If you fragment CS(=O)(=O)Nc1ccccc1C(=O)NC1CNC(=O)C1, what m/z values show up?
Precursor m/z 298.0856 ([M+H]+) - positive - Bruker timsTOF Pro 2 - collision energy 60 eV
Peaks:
Peak m/z,Intensity
77.0385,9
78.0465,6
79.0547,4
80.0493,3
84.0443,64
91.0420,25
92.0256,86
92.0495,17
104.0496,50
105.0339,3
116.0489,3
119.0367,100
120.0443,50
132.0443,7
CCS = 155.4
